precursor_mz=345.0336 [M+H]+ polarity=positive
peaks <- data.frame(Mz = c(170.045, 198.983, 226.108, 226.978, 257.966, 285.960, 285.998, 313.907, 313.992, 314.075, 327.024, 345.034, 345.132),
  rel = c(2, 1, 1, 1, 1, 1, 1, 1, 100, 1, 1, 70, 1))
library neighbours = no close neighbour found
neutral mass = 344.0265
formula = C13H14Cl2N4OS
fragments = 313.992 C12H10Cl2N3OS+
neutral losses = CH5N (methylamine) to 313.992
smiles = CCn1c(SCC(=O)NC)nnc1-c1ccc(Cl)cc1Cl
instrument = Orbitrap ID-X
collision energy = NCE 20%
